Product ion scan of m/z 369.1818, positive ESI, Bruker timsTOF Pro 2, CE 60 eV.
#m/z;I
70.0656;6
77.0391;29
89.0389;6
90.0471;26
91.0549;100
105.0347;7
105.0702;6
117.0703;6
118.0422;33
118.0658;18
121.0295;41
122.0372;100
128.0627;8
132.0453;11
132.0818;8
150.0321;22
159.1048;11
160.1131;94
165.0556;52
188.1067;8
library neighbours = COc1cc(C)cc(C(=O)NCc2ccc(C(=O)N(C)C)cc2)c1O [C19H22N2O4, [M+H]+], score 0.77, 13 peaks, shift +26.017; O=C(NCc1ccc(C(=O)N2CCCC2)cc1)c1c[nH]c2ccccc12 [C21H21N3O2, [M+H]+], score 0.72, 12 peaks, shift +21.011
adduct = [M+H]+
neutral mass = 368.1736
candidate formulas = C24H23F3 (-1.8 ppm), C21H24N2O4 (+2.5 ppm), C14H21FN8O3 (+6.7 ppm), C20H27F2O2P (+7.7 ppm); 67 CHNOPSFCl formulas within 10 ppm
formula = C21H24N2O4
fragments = 165.0556 C9H9O3+; 160.1131 C11H14N+; 122.0372 C7H6O2+; 121.0295 C7H5O2+; 91.0549 C7H7+
diagnostic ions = 91.0549 = benzyl/tropylium; 77.0391 = phenyl
smiles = COc1cccc(C(=O)NCc2ccc(C(=O)N3CCCC3)cc2)c1OC
name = 2,3-dimethoxy-N-{[4-(pyrrolidine-1-carbonyl)phenyl]methyl}benzamide
